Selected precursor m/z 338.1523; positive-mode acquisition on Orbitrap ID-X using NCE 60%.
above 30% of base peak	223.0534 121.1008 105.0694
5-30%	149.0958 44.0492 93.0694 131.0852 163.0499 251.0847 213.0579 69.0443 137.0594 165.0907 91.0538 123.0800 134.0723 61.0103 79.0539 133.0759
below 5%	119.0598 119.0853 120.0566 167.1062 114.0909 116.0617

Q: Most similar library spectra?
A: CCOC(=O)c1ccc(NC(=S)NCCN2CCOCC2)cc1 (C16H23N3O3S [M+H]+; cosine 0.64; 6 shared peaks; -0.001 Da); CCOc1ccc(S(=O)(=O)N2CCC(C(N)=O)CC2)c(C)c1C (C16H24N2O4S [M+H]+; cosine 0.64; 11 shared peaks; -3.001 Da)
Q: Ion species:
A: [M+H]+
Q: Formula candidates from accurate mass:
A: C9H20FN9O2S (+1.6 ppm), C16H23N3O3S (-2.9 ppm), C14H22F3N3OS (+4.3 ppm), C12H25ClN5O2P (+4.7 ppm); 25 CHNOPSFCl formulas within 5 ppm
Q: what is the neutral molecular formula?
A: C16H23N3O3S
Q: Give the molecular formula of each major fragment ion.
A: 149.0958 C10H13O+; 121.1008 C9H13+; 105.0694 C8H9+; 93.0694 C7H9+; 44.0492 C2H6N+
Q: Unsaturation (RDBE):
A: 7
Q: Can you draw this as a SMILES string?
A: CCOc1ccc(S(=O)(=O)NCCCn2ccnc2)c(C)c1C
